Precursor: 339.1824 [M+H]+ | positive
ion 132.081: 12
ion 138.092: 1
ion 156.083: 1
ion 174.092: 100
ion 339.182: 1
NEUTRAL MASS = 338.1743
FORMULA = C19H22N4O2
SMILES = O=C(CCC1(CCC#C)N=N1)NC1CCN(C(C)=O)c2ccccc21
INSTRUMENT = Bruker timsTOF Pro 2
COLLISION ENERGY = 20 eV
CCS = 173.5
